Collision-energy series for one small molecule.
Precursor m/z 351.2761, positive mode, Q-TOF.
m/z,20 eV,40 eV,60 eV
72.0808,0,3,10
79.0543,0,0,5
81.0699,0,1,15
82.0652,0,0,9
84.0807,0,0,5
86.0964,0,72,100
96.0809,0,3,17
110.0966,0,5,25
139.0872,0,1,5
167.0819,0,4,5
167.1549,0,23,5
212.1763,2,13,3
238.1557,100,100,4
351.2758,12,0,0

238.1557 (C12H20N3O2+) rules the low-energy spectrum, and 86.0964 (C5H12N+) rules the high-energy one.
ADDUCT	[M+H]+
FORMULA	C19H34N4O2
NAME	3-(2-{3-ethyl-3,9-diazabicyclo[4.2.1]nonan-9-yl}acetyl)-1-(2-methylcyclohexyl)urea
SMILES	CCN1CCC2CCC(C1)N2CC(=O)NC(=O)NC1CCCCC1C
